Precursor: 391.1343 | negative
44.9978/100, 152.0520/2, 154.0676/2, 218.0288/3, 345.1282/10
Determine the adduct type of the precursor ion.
[M+HCOO]-
Which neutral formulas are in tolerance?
C12H28Cl2N4OS (0.0 ppm), C15H23FN2O4S (-0.5 ppm), C17H24ClFO4 (+4.0 ppm), C21H18F4 (+4.7 ppm); 39 CHNOPSFCl formulas within 5 ppm
Which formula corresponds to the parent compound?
C15H23FN2O4S
What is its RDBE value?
5
Annotation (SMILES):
CCOC1CCCN(S(=O)(=O)c2cc(F)ccc2NCCO)C1
Which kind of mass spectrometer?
Orbitrap ID-X
Which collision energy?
merged NCE 15/20/60
